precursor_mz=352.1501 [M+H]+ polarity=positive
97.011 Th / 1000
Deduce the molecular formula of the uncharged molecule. C17H22FN3O2S
Functional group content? amide, tertiary amine, pyrrolidine, thiophene
Give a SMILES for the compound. CCc1onc(C)c1C(=O)NCC1CC(F)CN1Cc1cccs1
Instrument: Bruker timsTOF Pro 2
Which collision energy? 60 eV
Collision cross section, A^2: 180.4
